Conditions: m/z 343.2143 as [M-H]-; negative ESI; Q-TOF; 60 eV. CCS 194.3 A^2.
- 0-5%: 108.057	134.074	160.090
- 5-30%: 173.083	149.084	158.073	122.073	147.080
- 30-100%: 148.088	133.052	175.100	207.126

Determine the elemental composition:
C19H28N4O2
Enter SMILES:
COC1CC(c2nc(C3CC3)n[nH]2)N(C(=O)C=C2CCC(C)CC2)C1
